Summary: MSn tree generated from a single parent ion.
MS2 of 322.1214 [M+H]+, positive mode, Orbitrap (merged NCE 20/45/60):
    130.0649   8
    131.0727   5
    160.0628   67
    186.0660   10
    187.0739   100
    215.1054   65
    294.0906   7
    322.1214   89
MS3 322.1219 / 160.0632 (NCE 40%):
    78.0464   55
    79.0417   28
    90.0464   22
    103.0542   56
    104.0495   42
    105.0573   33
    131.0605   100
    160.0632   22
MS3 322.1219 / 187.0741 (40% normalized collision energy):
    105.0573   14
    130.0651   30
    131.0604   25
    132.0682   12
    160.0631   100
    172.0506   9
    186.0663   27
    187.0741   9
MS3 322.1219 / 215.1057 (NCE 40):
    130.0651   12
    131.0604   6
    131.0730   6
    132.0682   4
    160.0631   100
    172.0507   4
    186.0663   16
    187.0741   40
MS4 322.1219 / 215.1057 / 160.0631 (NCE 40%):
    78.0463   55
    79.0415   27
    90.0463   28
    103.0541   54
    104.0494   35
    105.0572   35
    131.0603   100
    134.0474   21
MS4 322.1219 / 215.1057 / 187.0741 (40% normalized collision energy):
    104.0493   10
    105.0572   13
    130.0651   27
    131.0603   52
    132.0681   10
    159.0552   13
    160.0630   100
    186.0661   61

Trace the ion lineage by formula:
C15H20N3O3S+, minus C5H11O2S gives C10H9N3O+
1. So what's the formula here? C15H19N3O3S
2. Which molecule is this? N-[3-(6-ethoxypyridazin-3-yl)phenyl]propane-1-sulfonamide
3. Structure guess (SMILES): CCCS(=O)(=O)Nc1cccc(-c2ccc(OCC)nn2)c1
